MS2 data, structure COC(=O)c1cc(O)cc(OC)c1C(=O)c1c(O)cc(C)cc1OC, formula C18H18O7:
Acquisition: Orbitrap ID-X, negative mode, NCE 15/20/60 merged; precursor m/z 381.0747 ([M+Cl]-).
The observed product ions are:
mass/charge|Rel. Int.|ion
95.0138|0.03|
122.0375|0.19|C7H6O2-
123.0089|0.06|
138.0324|0.14|C7H6O3-
166.0273|0.74|C8H6O4-
181.0505|1.00|C9H9O4-
313.0700|0.29|
345.0954|0.66|
